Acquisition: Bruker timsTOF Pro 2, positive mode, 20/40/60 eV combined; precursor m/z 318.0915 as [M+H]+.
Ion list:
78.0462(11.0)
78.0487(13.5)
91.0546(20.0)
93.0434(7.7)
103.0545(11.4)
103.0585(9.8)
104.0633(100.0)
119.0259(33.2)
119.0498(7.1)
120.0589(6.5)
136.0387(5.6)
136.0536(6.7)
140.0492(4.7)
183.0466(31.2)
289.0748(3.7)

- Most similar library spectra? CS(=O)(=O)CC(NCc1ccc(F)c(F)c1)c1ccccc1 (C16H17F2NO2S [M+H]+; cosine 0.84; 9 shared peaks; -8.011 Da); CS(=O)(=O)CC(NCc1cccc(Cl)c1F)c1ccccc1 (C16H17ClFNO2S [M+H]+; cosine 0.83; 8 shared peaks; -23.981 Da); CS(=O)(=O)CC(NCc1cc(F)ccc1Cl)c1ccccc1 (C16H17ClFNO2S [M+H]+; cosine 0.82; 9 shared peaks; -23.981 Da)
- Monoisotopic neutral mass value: 317.0834
- Best-fit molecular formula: C15H15N3O3S
- What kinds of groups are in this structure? amide; sulfone; nitrile; benzene ring
- Annotation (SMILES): CS(=O)(=O)CC(NC(=O)c1cc(C#N)c[nH]1)c1ccccc1
